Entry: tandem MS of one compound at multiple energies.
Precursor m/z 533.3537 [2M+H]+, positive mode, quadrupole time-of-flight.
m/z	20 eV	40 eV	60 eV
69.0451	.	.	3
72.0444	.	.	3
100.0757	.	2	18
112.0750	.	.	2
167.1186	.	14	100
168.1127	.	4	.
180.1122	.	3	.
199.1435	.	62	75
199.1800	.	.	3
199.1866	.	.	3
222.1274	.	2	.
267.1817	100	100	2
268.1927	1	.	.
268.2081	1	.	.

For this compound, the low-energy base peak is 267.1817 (C13H23N4O2+) and the high-energy base peak is 167.1186 (C9H15N2O+).
FORMULA: C13H22N4O2
SMILES: COC1CC(c2ncc[nH]2)N(CCC(=O)N(C)C)C1
